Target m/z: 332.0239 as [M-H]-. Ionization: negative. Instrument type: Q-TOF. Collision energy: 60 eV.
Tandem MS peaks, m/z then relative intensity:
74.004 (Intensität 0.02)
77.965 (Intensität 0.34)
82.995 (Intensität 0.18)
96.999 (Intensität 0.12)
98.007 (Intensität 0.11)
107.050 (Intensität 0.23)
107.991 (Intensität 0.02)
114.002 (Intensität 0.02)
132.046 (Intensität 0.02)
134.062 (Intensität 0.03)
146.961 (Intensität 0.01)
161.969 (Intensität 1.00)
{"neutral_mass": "333.0305", "formula": "C13H13F2NO3S2", "groups": "sulfonamide; benzene ring; thiophene", "smiles": "Cc1ccc(OC(F)F)c(CNS(=O)(=O)c2ccsc2)c1", "name": "N-{[2-(difluoromethoxy)-5-methylphenyl]methyl}thiophene-3-sulfonamide"}
